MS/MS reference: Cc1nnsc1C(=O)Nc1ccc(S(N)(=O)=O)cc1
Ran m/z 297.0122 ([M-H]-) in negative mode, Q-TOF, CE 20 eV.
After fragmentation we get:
```text
mz[70.9967] = 0.08
mz[133.0400] = 0.02
mz[197.0025] = 1.00 C7H5N2O3S-
mz[209.0389] = 0.18
mz[269.0061] = 0.09
mz[297.0127] = 0.14 C10H9N4O3S2-
```
CCS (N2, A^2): 164.5
